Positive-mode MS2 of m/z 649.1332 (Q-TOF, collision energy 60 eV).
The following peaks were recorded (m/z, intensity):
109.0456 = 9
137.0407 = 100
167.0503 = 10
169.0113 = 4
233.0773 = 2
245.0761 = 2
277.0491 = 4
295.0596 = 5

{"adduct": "[2M+H]+", "neutral_mass": "324.0632", "fragments": "295.0596 C15H13F2O2S+; 277.0491 C15H11F2OS+; 169.0113 C8H6FOS+; 167.0503 C9H8FO2+", "formula": "C16H14F2O3S", "smiles": "O=S(Cc1cccc(F)c1)Cc1cc(F)cc2c1OCOC2"}
